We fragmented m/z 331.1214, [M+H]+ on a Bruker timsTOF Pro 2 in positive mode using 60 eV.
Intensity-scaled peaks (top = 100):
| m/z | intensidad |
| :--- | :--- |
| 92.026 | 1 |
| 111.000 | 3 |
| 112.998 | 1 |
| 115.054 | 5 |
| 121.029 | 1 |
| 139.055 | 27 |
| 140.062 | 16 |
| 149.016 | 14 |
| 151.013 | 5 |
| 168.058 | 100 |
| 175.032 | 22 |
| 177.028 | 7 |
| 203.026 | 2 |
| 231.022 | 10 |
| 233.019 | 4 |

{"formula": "C18H19ClN2O2", "smiles": "NC1CCCN(C(=O)c2ccc(Oc3cccc(Cl)c3)cc2)C1"}
